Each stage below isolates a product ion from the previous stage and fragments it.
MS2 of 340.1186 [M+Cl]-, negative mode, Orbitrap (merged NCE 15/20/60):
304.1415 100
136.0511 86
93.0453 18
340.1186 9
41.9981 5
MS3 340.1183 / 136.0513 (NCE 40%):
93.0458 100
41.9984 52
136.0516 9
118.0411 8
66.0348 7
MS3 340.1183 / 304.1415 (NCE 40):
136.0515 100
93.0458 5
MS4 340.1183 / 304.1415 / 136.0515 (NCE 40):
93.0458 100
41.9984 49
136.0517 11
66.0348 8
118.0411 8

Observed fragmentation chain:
C14H19ClN5O3-, minus C8H13ClN2O2 gives C6H6N3O-
C14H19ClN5O3-, minus ClH gives C14H18N5O3-, minus C8H12N2O2 gives C6H6N3O-
1. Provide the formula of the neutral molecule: C14H19N5O3
2. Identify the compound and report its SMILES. N(C(=O)NC1CCN(C(=O)CC)C1)c1ccc(C(N)=O)nc1
